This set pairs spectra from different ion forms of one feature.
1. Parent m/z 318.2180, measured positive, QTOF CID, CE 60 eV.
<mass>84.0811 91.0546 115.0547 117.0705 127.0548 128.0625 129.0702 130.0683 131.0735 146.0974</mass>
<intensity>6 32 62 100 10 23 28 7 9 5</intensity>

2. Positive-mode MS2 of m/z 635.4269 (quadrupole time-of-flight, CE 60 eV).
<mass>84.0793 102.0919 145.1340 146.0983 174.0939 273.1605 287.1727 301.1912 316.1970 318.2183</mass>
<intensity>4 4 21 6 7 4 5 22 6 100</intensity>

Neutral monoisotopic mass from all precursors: 317.2107 from 318.2180 as [M+H]+, 317.2098 from 635.4269 as [2M+H]+.
Elemental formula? C18H27N3O2. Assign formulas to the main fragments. from the [M+H]+ precursor, 129.0702 C10H9+, 128.0625 C10H8+, 117.0705 C9H9+, 115.0547 C9H7+, 91.0546 C7H7+. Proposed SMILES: CN(C)CC1CN(C(=O)Cc2cccc3c2CCNC3)CCO1.
